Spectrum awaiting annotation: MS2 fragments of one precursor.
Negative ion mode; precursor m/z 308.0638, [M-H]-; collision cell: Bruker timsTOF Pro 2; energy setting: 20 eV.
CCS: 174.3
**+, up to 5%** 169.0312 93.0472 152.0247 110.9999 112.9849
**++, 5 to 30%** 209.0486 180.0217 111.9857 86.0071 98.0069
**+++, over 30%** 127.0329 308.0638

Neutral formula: C14H16ClN3OS. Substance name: 1-[(1S)-1-(4-chlorophenyl)ethyl]-3-[(2-methyl-1,3-thiazol-5-yl)methyl]urea. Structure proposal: Cc1ncc(CNC(=O)NC(C)c2ccc(Cl)cc2)s1.
